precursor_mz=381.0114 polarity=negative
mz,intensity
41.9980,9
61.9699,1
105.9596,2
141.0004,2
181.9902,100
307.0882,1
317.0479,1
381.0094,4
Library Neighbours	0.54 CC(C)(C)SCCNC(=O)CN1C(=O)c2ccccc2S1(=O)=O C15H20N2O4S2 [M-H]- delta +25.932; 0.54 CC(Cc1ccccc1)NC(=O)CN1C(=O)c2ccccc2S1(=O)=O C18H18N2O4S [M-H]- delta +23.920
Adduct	[M-H]-
Candidate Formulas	C19H8ClF5O (+0.8 ppm), C16H12ClFN2O4S (-0.9 ppm), C16H5F2N6O2P (+1.9 ppm), C23H8FO3P (-2.2 ppm), C16H15Cl2F3OS (+3.7 ppm); 108 CHNOPSFCl formulas within 5 ppm
Formula	C16H12ClFN2O4S
Diagnostic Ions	41.9980 = cyanate
Smiles	c12ccccc1S(=O)(=O)N(C(C)C(=O)Nc1ccc(F)c(Cl)c1)C2=O
Instrument	Orbitrap ID-X
Collision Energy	stepped or merged NCE 15/20/60
